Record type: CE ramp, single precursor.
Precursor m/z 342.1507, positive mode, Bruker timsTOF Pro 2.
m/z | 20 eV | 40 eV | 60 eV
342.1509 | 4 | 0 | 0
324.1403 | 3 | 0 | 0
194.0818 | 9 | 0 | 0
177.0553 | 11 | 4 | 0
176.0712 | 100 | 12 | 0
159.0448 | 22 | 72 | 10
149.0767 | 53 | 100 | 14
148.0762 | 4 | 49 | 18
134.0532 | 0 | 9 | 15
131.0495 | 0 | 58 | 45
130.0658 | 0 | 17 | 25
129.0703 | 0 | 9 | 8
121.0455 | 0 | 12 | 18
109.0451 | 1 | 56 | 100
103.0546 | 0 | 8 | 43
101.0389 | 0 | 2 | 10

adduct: [M+H]+
fragments: 177.0553 C10H9O3+, 149.0767 C10H10F+, 148.0762 C9H10NO+, 134.0532 C9H7F+, 131.0495 C9H7O+, 121.0455 C8H6F+, 109.0451 C7H6F+, 103.0546 C8H7+
formula: C20H20FNO3
smiles: O=C(CCc1ccccc1C(=O)O)NC1(c2ccccc2F)CCC1
